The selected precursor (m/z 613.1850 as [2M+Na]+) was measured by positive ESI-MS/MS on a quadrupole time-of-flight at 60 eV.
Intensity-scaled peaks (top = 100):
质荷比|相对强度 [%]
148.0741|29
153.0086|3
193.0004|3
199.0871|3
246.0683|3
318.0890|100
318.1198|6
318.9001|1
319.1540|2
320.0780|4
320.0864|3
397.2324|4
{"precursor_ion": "C30H36Cl2N2NaO6+", "formula": "C15H18ClNO3", "rdbe": "7", "smiles": "Cc1cccc(C(=O)N(CCC(=O)O)CC2CC2)c1Cl"}
